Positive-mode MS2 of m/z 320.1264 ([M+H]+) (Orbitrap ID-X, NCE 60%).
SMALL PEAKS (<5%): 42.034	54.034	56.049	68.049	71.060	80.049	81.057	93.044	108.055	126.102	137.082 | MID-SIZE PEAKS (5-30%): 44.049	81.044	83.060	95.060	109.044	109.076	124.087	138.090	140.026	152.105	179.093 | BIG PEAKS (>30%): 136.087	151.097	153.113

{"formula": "C15H18ClN5O", "rdbe": "9", "smiles": "Cc1ccc(NC(=O)NCc2ccnc(N(C)C)n2)cc1Cl"}
